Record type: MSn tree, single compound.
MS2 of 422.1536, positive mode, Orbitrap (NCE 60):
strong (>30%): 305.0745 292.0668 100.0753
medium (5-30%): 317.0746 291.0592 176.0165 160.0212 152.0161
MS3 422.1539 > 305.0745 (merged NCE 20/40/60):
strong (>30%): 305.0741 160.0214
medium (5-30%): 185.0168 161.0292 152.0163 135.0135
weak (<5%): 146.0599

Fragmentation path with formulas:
C23H24N3O3S+ -(C5H11NO2)-> C18H13N2OS+
Question: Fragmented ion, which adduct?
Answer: [M+H]+
Question: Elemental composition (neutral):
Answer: C23H23N3O3S
Question: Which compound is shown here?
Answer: Foliglurax
Question: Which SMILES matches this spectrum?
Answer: ON=c1cc(-c2cc3sccc3cn2)oc2ccc(CCCN3CCOCC3)cc12
